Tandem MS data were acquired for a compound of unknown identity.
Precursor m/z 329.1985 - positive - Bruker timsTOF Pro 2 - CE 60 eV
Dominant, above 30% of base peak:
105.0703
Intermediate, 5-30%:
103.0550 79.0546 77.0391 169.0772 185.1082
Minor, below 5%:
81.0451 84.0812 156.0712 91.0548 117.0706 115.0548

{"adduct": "[M+H]+", "formula": "C18H24N4O2", "smiles": "O=C(NCc1nccn1CCc1ccccc1)N1CCCC(O)C1"}
